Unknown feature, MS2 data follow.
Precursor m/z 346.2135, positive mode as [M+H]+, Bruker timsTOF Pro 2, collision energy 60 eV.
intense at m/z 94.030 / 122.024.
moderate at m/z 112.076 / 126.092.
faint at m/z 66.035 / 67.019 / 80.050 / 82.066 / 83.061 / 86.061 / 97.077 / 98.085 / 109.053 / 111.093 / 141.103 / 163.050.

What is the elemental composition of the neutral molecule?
C19H27N3O3
Structure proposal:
CN1CCOC2CN(C(=O)c3ccnc(OC4CCCCC4)c3)CC21
